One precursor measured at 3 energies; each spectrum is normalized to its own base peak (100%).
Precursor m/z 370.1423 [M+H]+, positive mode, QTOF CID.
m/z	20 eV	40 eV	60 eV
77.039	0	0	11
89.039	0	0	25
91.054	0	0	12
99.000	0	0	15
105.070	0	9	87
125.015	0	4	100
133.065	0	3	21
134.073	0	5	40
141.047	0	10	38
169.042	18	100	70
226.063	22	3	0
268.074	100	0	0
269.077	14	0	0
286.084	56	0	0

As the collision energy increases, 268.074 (C13H15ClNO3+) gives way to 125.015 (C7H6Cl+) as the dominant ion.
1. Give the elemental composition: C18H24ClNO5
2. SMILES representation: Cc1ccc(Cl)c(OC(C)C(=O)N(CCC(=O)O)C2CCOCC2)c1
3. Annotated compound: 3-[2-(2-chloro-5-methylphenoxy)-N-(oxan-4-yl)propanamido]propanoic acid
